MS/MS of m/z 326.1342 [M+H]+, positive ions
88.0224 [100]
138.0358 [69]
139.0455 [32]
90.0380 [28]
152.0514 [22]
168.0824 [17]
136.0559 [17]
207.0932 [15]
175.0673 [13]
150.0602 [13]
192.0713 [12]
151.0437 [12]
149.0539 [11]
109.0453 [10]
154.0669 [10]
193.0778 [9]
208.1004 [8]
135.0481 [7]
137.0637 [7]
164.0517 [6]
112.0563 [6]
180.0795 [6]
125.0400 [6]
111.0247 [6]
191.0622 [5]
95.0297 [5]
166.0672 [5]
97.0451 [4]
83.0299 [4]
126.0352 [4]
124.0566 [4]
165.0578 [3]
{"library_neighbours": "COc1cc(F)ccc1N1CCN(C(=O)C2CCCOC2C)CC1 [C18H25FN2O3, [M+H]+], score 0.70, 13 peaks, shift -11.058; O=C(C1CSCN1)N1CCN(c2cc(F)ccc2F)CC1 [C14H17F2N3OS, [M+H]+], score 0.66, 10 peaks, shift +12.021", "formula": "C15H20FN3O2S", "smiles": "COc1cc(F)ccc1N1CCN(C(=O)C2CSCN2)CC1", "instrument": "Bruker timsTOF Pro 2", "collision_energy": "60 eV", "ccs": "178.6"}
